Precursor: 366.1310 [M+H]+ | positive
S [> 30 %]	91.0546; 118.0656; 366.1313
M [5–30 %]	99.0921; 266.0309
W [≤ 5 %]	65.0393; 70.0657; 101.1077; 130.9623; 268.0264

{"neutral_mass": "365.1232", "formula": "C17H23N3O2S2", "precursor_ion": "C17H24N3O2S2+", "fragments": "266.0309 C12H12NO2S2+; 118.0656 C8H8N+; 99.0921 C5H11N2+; 91.0546 C7H7+", "smiles": "CN1CCN(Cc2ccc(CNS(=O)(=O)c3cccs3)cc2)CC1", "instrument": "Bruker timsTOF Pro 2", "collision_energy": "20/40/60 eV combined", "ccs": "180.0"}
